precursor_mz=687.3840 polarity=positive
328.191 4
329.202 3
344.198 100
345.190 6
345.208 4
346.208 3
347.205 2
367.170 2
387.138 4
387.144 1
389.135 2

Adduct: [2M+H]+
Formula: C19H25N3O3
Fragments: 344.198 C19H26N3O3+
Instrument: Bruker timsTOF Pro 2
Collision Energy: 20 eV
Ccs: 264.6
